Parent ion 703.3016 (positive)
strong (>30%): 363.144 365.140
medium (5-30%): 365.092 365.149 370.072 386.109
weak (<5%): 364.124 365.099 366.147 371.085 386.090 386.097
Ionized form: [2M+Na]+. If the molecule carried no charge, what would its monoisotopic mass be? 340.1554. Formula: C17H25ClN2O3. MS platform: Bruker timsTOF Pro 2. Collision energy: stepped 20/40/60 eV. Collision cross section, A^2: 256.4.
